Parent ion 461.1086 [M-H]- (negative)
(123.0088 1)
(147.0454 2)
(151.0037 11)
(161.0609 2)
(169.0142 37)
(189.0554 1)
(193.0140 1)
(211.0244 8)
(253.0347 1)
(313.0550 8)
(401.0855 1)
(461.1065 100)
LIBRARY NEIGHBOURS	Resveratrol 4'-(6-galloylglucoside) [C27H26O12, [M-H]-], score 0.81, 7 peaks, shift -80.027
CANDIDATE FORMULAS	C22H22O11 (-0.7 ppm), C17H19FN10OS2 (-2.2 ppm), C15H27F5O6S2 (-2.3 ppm); 181 CHNOPSFCl formulas within 5 ppm
FORMULA	C22H22O11
PRECURSOR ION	C22H21O11-
CLASS	Phenylpropanoids and polyketides / Tannins
SMILES	C1(O)C(COC(=O)C=Cc2ccccc2)OC(OC(=O)c2cc(O)c(O)c(O)c2)C(O)C1O
NAME	1-O-Galloyl-6-O-cinnamoylglucose
INSTRUMENT	Orbitrap ID-X
COLLISION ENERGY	20% (normalized)
